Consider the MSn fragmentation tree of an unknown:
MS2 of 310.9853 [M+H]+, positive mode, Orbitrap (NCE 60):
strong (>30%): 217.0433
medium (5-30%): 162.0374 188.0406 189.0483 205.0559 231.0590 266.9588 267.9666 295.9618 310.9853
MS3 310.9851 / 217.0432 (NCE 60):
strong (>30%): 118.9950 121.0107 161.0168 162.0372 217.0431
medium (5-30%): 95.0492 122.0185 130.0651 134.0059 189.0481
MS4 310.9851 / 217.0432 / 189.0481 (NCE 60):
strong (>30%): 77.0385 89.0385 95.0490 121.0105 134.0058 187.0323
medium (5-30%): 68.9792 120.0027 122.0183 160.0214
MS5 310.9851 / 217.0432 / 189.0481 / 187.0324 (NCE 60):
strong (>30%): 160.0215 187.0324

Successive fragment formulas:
C12H12BrN2OS+, minus CH3Br gives C11H9N2OS+, minus CO gives C10H9N2S+, minus H2 gives C10H7N2S+
Give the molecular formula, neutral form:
C12H11BrN2OS
Report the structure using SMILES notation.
COc1ccc(C2=CSC3=NCCN23)cc1Br
